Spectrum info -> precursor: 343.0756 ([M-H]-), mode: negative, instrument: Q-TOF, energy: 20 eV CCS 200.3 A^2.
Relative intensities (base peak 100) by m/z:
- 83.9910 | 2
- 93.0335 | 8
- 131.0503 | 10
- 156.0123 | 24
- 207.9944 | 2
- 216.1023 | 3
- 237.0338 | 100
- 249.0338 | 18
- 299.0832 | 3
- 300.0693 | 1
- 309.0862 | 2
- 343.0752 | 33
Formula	C17H16N2O4S
Smiles	CCOC(=O)c1csc(CNC(=O)C2=Cc3ccccc3OC2)n1
